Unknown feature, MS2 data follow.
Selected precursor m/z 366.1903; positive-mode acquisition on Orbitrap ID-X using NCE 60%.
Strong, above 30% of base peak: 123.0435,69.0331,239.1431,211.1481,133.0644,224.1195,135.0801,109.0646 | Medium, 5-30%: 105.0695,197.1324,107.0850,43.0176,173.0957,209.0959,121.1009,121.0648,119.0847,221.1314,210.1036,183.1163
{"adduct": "[M+NH4]+", "neutral_mass": "348.1573", "precursor_ion": "C19H28NO6+", "fragments": "239.1431 C17H19O+; 224.1195 C16H16O+; 211.1481 C16H19+; 135.0801 C9H11O+; 133.0644 C9H9O+; 123.0435 C7H7O2+; 109.0646 C7H9O+; 69.0331 C4H5O+", "formula": "C19H24O6", "rdbe": "8", "class": "Steroids and steroid derivatives / Steroid lactones", "np_class": "Terpenoids / Triterpenoids / Quassinoids", "groups": "lactone, ketone, alcohol", "name": "Eurycomalactone", "smiles": "CC1=CC(=O)C(O)C2(C)C1CC(=O)C1(C)C3C(=O)OC(C3C)C(O)C12", "reported_from": "Eurycoma longifolia"}
